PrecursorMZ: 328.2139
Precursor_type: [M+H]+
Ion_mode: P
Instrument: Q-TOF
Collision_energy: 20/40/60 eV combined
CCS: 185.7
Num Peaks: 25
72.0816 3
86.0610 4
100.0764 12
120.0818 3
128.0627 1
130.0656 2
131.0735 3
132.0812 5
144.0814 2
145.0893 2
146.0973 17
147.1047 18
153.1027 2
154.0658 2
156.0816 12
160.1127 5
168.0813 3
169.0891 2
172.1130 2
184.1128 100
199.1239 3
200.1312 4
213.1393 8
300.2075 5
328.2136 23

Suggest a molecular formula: C18H25N5O
Give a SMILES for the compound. c1c(CN2CCCc3cc(C)ccc32)nnn1CC(=O)N(C)CC
